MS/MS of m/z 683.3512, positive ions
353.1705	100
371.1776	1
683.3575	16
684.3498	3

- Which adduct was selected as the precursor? [2M+Na]+
- Neutral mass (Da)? 330.1804
- Suggest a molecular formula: C16H22N6O2
- Note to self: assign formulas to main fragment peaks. 353.1705 C16H22N6NaO2+
- MS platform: Bruker timsTOF Pro 2
- CE: 20 eV
- Collision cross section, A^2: 291.5
